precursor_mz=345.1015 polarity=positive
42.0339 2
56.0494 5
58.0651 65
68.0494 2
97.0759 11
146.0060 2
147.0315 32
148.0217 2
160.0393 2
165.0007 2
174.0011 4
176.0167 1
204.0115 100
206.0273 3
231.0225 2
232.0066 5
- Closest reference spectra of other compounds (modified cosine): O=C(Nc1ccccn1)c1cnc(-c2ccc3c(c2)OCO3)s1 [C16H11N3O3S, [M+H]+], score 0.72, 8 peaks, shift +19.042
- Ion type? [M+H]+
- Which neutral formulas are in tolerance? C16H16N4O3S (-0.3 ppm), C24H12N2O (-2.1 ppm), C10H19Cl2FN6O2 (+3.4 ppm); 45 CHNOPSFCl formulas within 5 ppm
- Which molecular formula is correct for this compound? C16H16N4O3S
- Anyone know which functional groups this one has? secondary amine, benzene ring, thiazole
- Can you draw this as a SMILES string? CNC(C)Cc1noc(-c2cnc(-c3ccc4c(c3)OCO4)s2)n1
- Which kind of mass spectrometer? Orbitrap ID-X
- Energy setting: NCE 60
